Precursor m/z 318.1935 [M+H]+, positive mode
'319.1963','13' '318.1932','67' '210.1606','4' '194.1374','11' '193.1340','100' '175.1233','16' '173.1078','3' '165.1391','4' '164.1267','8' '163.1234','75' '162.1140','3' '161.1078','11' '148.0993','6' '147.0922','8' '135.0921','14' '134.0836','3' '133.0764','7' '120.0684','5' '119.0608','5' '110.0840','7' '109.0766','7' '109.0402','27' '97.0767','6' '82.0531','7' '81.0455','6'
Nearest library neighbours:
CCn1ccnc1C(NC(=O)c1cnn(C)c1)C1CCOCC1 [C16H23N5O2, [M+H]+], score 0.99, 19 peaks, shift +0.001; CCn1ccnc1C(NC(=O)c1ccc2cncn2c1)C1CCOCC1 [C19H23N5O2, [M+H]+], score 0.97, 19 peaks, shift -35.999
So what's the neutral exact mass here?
317.1852
Neutral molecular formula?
C16H23N5O2
Which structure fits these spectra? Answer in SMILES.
CCn1ccnc1C(NC(=O)c1cn[nH]c1C)C1CCOCC1
Which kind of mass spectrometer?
Bruker timsTOF Pro 2
Collision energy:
stepped 20/40/60 eV
CCS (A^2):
180.7
